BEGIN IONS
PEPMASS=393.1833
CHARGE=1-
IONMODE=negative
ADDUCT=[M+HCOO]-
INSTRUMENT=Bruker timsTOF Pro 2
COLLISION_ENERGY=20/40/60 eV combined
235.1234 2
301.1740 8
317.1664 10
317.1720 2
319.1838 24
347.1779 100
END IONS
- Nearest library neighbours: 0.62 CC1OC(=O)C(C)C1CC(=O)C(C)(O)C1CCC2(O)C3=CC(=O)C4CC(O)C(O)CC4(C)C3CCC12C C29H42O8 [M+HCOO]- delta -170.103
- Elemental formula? C19H25FN2O3
- Enter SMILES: O=C(CN1CCCCC(O)C1=O)NCC1(Cc2ccc(F)cc2)CC1
